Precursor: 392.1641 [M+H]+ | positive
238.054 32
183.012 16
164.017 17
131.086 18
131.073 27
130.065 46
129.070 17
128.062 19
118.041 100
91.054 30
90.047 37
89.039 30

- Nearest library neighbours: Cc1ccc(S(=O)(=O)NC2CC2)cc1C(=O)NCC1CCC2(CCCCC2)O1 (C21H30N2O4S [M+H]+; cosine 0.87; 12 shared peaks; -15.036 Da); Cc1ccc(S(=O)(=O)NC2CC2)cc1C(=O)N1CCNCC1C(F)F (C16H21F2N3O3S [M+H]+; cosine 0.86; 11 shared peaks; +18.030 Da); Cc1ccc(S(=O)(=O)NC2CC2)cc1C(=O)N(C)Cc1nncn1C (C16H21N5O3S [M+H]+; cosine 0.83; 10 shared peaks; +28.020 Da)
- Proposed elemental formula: C19H25N3O4S
- RDB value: 9
- Propose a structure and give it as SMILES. Cc1ccc(S(=O)(=O)NC2CC2)cc1C(=O)N1CCN(C(=O)C2CC2)CC1
- Instrument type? Bruker timsTOF Pro 2
- Collision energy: 60 eV
- Collision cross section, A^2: 184.7
